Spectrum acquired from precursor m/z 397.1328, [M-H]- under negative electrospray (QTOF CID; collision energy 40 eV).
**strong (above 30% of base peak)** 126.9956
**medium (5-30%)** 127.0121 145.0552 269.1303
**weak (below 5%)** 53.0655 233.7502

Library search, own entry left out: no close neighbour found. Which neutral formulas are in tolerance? C16H28Cl2F4O2 (-0.4 ppm), C22H23ClN2O3 (+0.9 ppm), C18H24FN2O5P (-1.5 ppm); 153 CHNOPSFCl formulas within 10 ppm. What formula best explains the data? C22H23ClN2O3. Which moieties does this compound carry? amide, lactam, benzene ring, pyrrolidine, aryl chloride. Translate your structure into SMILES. O=C1Cc2cc(CCCC(=O)N3CCC(Oc4cccc(Cl)c4)C3)ccc2N1.
